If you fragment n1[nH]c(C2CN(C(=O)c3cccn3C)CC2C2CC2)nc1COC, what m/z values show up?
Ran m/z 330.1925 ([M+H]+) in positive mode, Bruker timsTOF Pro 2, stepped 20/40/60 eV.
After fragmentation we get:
| m/z | intensité |
| ----- | ----- |
| 80.050 | 65 |
| 108.045 | 1000 |
| 160.088 | 37 |
| 174.103 | 31 |
| 188.083 | 33 |
| 217.109 | 141 |
| 220.109 | 21 |
| 249.135 | 373 |
| 330.193 | 199 |
